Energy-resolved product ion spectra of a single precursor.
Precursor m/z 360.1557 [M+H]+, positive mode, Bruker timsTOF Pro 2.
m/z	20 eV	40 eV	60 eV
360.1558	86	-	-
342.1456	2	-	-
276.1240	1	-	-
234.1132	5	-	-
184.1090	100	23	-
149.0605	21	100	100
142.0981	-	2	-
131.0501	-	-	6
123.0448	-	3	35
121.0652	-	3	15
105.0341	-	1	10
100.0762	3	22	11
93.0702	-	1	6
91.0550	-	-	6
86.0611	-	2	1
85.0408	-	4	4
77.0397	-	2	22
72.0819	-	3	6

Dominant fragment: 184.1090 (C8H14N3O2+) at low energy, 149.0605 (C9H9O2+) at high energy.
FORMULA	C18H21N3O5
SMILES	Cc1nnc(C2CN(C(=O)Cc3ccc4c(c3)OCCO4)CC(C)O2)o1
